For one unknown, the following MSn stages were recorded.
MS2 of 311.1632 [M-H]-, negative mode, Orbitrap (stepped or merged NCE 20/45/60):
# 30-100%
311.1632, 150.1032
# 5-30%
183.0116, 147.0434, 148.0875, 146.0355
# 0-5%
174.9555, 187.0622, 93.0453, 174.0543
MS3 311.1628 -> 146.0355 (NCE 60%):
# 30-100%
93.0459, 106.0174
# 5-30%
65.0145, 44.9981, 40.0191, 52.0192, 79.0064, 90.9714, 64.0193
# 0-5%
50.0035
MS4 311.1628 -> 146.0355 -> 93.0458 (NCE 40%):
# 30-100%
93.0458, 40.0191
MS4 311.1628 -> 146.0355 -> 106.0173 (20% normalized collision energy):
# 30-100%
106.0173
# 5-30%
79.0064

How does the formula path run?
C16H19N6O- -(C9H15N3)-> C7H4N3O- -(C2H2N)-> C5H2N2O-
Question: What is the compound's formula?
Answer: C16H20N6O
Question: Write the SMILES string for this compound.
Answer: COc1ccc2[nH]c(CN3CCC(c4ncc[nH]4)CC3)nc2n1
